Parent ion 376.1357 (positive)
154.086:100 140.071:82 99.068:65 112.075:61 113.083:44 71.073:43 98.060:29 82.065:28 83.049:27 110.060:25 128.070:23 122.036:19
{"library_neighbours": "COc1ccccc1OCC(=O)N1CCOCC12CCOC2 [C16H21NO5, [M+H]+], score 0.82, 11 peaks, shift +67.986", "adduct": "[M+H]+", "candidate_formulas": "C18H21F4NOS (+1.1 ppm), C15H17N7O5 (-1.8 ppm), C17H20F3NO5 (-2.5 ppm), C20H23Cl2N3 (+4.1 ppm), C10H20F3N7O3S (-4.3 ppm); 48 CHNOPSFCl formulas within 5 ppm", "formula": "C17H20F3NO5", "fragments": "154.086 C8H12NO2+; 140.071 C7H10NO2+; 113.083 C6H11NO+; 112.075 C6H10NO+; 99.068 C5H9NO+", "rdbe": "7", "smiles": "O(CC(=O)N1CCOCC12CCOC2)c1ccccc1OCC(F)(F)F", "name": "1-{2,9-dioxa-6-azaspiro[4.5]decan-6-yl}-2-[2-(2,2,2-trifluoroethoxy)phenoxy]ethan-1-one", "instrument": "Orbitrap ID-X", "collision_energy": "60% (normalized)"}
